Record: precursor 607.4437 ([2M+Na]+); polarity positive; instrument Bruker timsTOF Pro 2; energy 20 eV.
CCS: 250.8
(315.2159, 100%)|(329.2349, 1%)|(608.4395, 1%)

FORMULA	C16H28N4O
FRAGMENTS	315.2159 C16H28N4NaO+
